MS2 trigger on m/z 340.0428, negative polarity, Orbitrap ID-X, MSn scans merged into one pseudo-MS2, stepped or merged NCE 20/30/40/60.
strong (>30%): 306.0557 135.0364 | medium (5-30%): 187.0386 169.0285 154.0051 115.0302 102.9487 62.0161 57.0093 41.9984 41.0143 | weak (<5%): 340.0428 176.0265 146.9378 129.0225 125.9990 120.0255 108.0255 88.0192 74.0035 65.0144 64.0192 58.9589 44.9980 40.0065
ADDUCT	[M-H]-
FORMULA	C13H13ClFN5OS
FRAGMENTS	187.0386 C6H8ClN4O-, 169.0285 C6H6ClN4-, 154.0051 C5H3ClN4-, 88.0192 C6H2N-, 57.0093 CHN2O-, 41.9984 CNO-, 41.0143 CHN2-
DIAGNOSTIC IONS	41.9984 = cyanate
SMILES	C(=S)(NNC(=O)c1nn(C)c(C)c1Cl)Nc1ccc(F)cc1
